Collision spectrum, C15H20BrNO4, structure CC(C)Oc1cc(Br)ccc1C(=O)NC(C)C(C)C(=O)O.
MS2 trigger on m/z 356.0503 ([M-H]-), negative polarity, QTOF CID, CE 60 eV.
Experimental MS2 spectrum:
strong (>30%): 78.9188 [Br-]
medium (5-30%): 213.9501 [C7H5BrNO2-] 170.9450 [C6H4BrO-] 195.9412 [C7H3BrNO-] 116.0139
